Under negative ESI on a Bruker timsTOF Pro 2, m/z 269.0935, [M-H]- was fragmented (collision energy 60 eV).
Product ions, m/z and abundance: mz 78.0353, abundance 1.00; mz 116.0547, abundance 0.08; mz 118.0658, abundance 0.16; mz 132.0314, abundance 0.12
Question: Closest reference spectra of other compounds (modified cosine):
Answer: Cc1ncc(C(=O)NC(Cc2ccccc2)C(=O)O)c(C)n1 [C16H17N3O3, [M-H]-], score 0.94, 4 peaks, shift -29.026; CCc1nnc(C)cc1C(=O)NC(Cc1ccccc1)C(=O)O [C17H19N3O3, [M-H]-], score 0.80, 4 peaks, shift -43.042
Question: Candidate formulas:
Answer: C15H14N2O3 (+1.2 ppm), C10H23ClN2S2 (+6.1 ppm), C9H16F2N2O5 (-7.2 ppm), C9H19ClN2O5 (+9.4 ppm); 28 CHNOPSFCl formulas within 10 ppm
Question: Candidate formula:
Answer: C15H14N2O3
Question: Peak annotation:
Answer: 132.0314 C7H4N2O-; 118.0658 C8H8N-; 78.0353 C5H4N-
